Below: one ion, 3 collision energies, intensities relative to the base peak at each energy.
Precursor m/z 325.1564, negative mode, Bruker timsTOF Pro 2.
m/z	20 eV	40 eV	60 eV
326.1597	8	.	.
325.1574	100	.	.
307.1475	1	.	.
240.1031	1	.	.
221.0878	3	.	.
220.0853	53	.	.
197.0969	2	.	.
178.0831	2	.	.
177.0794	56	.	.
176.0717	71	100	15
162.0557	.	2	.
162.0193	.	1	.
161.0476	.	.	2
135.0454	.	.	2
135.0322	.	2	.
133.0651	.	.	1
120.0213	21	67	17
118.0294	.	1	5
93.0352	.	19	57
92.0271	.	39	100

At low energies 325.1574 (C19H21N2O3-) dominates the spectrum; 92.0271 (C6H4O-) does so at high energies.
{"adduct": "[M-H]-", "formula": "C19H22N2O3", "name": "2-methyl-2-{[4-(1-phenylethoxy)phenyl]formamido}propanamide", "smiles": "CC(Oc1ccc(C(=O)NC(C)(C)C(N)=O)cc1)c1ccccc1"}
